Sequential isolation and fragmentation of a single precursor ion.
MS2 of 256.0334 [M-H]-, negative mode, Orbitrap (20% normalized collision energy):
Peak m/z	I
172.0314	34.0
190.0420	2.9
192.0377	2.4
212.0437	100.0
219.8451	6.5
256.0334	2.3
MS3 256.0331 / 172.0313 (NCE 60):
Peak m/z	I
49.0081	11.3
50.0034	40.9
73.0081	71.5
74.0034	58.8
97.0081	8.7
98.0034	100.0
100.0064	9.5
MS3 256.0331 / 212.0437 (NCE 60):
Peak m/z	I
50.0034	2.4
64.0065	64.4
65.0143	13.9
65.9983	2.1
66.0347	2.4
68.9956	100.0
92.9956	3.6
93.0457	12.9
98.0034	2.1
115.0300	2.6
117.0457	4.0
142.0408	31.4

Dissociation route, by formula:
C10H5F3N3O2-, minus CH2F2O2 gives C9H3FN3-
C10H5F3N3O2-, minus CO2 gives C9H5F3N3-
Q: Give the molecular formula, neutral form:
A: C10H6F3N3O2
Q: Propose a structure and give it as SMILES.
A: O=C(O)c1cnn(-c2ccccn2)c1C(F)(F)F
Q: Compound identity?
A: 1-(pyridin-2-yl)-5-(trifluoromethyl)-1H-pyrazole-4-carboxylic acid
